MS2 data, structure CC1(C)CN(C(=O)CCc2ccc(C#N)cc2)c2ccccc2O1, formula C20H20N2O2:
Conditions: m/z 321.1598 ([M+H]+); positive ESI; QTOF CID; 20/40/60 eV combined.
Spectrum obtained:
[164.108,999] [130.066,578] [321.160,574] [103.055,310] [109.053,216] [120.045,98] [116.050,84] [108.045,65] [80.050,65] [77.039,62] [122.061,38] [92.050,28] [147.081,28] [149.084,25]
CCS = 179.8
